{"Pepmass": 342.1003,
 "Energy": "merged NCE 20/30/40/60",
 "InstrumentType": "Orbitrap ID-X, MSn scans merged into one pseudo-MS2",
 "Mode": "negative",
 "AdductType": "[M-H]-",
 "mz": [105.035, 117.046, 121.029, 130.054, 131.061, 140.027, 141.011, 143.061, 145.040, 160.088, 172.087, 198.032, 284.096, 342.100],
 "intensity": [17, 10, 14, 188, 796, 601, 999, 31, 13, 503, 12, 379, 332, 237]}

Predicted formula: C18H18ClN3O2
Translate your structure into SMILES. Cc1cc(Cl)ccc1OCC(=O)NCCc1nc2ccccc2[nH]1
Record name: N-[2-(1H-benzimidazol-2-yl)ethyl]-2-(4-chloro-2-methylphenoxy)acetamide
